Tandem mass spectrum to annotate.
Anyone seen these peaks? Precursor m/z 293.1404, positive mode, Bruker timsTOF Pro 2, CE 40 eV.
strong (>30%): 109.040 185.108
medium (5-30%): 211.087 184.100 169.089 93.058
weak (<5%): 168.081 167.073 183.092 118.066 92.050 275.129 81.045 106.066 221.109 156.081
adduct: [M+H]+
neutral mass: 292.1324
precursor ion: C17H17N4O+
fragments: 211.087 C13H11N2O+, 185.108 C12H13N2+, 184.100 C12H12N2+, 169.089 C12H11N+, 168.081 C12H10N+, 109.040 C5H5N2O+, 93.058 C6H7N+
formula: C17H16N4O
rdbe: 12
groups: amide; benzene ring; pyridine; pyrazole
smiles: c1cnccc1Cc1ccc(NC(=O)c2n[nH]cc2C)cc1
